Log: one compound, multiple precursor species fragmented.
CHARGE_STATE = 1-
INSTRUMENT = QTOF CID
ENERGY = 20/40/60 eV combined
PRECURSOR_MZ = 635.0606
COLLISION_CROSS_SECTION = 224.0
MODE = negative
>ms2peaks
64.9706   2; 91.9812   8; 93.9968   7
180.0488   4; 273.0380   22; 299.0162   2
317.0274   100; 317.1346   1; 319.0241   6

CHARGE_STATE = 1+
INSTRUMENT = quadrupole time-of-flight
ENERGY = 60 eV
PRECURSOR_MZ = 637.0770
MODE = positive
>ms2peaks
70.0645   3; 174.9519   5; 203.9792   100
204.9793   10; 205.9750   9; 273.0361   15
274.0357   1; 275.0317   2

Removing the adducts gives 318.0339 from 635.0606 as [2M-H]-, 318.0349 from 637.0770 as [2M+H]+.
Q: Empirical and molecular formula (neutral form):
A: C11H14N2O5S2
Q: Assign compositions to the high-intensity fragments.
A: from the [2M-H]- precursor, 317.0274 C11H13N2O5S2-, 180.0488 C9H10NOS-, 93.9968 CH4NO2S-, 91.9812 CH2NO2S-
Q: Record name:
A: (2R)-1-[4-(methylsulfamoyl)thiophene-2-carbonyl]pyrrolidine-2-carboxylic acid
Q: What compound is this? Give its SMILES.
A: CNS(=O)(=O)c1csc(C(=O)N2CCCC2C(=O)O)c1
